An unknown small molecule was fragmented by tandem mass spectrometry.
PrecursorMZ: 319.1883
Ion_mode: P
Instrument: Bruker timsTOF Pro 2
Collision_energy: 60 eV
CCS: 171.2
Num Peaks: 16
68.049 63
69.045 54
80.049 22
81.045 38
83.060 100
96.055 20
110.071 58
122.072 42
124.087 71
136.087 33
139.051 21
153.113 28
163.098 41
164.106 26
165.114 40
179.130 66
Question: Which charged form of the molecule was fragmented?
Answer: [M+H]+
Question: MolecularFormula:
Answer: C15H22N6O2
Question: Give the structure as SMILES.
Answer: CCc1nnc(N2CCN3C(=O)N(CC)C(=O)C3C2)nc1CC
